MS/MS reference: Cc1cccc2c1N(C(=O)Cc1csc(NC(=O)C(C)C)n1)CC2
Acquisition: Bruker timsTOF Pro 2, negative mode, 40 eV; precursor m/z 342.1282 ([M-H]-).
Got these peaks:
111.0013:3 111.0559:100 113.0173:3 130.0657:8 132.0814:7 137.9890:15 138.9967:14 182.0518:3 183.0353:5 183.0595:6 209.0391:44 342.1273:13
Collision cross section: 247.4
